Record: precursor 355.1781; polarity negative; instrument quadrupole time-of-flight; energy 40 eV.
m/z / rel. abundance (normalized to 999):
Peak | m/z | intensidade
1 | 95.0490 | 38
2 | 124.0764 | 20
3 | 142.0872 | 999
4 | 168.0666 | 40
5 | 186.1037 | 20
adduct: [M-H]-
neutral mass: 356.1848
precursor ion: C19H23N4O3-
fragments: 168.0666 C8H10NO3-; 142.0872 C7H12NO2-; 95.0490 C6H7O-
formula: C19H24N4O3
rdbe: 10
groups: carboxylic acid; urea; benzene ring; pyrazole
smiles: Cc1cc(NC(=O)NC2CCC(C(=O)O)CC2)n(Cc2ccccc2)n1
